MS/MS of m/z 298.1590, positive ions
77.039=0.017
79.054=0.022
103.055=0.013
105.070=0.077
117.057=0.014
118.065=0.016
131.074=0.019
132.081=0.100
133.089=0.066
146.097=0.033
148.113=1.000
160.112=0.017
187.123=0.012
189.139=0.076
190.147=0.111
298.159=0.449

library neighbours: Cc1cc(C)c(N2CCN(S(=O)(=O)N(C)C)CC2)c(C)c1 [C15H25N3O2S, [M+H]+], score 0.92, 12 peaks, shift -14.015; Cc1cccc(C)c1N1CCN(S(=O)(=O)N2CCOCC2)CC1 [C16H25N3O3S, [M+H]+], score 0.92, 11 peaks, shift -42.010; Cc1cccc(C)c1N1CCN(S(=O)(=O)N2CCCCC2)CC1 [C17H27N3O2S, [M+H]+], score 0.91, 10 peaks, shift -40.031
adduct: [M+H]+
formula: C14H23N3O2S
fragments: 190.147 C12H18N2+, 189.139 C12H17N2+, 148.113 C10H14N+, 132.081 C9H10N+, 105.070 C8H9+
groups: aniline nitrogen; sulfonamide; benzene ring; piperazine
name: 4-(2,6-dimethylphenyl)-N,N-dimethylpiperazine-1-sulfonamide
smiles: Cc1cccc(C)c1N1CCN(S(=O)(=O)N(C)C)CC1
instrument: Bruker timsTOF Pro 2
collision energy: stepped 20/40/60 eV
ccs: 163.2
